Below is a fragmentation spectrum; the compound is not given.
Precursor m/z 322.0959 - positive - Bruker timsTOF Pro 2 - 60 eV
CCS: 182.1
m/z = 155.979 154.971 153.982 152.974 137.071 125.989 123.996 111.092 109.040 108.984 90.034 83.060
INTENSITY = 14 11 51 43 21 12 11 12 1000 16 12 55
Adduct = [M+H]+
Neutral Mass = 321.0880
Formula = C15H16ClN3O3
Groups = ester, amide, methoxy, benzene ring, pyrazole, aryl chloride
Smiles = CCn1nc(C)cc1C(=O)Nc1cc(Cl)cc(C(=O)OC)c1
Name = methyl 3-chloro-5-(1-ethyl-3-methyl-1H-pyrazole-5-amido)benzoate
